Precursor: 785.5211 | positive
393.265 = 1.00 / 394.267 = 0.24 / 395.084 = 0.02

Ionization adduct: [2M+H]+
Elemental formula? C24H32N4O
Best-matching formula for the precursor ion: C48H65N8O2+
What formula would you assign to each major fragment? 393.265 C24H33N4O+
MS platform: Bruker timsTOF Pro 2
CE: 20 eV
CCS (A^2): 290.6
